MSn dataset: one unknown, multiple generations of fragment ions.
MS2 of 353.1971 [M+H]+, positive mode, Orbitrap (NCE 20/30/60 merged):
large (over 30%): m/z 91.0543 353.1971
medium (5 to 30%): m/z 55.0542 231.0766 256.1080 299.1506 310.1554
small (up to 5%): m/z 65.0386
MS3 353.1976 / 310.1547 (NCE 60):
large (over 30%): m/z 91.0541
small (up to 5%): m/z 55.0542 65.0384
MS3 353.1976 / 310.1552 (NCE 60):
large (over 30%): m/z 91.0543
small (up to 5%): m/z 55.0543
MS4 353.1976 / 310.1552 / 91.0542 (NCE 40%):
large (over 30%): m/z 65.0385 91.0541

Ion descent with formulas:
C20H25N4O2+, minus C2H5N gives C18H20N3O2+, minus C11H13N3O2 gives C7H7+
{"formula": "C20H24N4O2", "smiles": "O=C(c1cnc(OCc2ccccc2)cn1)N1CCN(CC2CC2)CC1"}
